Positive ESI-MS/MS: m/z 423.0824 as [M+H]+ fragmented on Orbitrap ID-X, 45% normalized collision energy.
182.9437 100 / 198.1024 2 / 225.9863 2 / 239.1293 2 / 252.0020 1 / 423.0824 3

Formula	C21H19BrN4O
Fragments	182.9437 C7H4BrO+
Smiles	O=C(c1ccc(Br)cc1)N1CCN(c2ccc(-c3ccccc3)nn2)CC1
